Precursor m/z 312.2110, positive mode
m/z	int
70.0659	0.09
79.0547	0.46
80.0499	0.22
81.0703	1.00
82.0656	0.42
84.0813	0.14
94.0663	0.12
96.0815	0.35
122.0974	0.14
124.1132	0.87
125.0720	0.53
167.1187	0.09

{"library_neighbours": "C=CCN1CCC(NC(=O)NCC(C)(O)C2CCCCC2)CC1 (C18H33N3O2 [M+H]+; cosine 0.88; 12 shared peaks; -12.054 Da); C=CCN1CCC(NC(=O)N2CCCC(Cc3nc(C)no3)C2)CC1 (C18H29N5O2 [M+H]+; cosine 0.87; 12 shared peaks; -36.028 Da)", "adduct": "[M+H]+", "formula": "C16H29N3OS", "precursor_ion": "C16H30N3OS+", "groups": "tertiary amine, urea, thioether, piperidine", "smiles": "C=CCN1CCC(NC(=O)NC2CCCCC2SC)CC1", "name": "3-[2-(methylsulfanyl)cyclohexyl]-1-[1-(prop-2-en-1-yl)piperidin-4-yl]urea", "instrument": "Bruker timsTOF Pro 2", "collision_energy": "60 eV", "ccs": "179.2"}
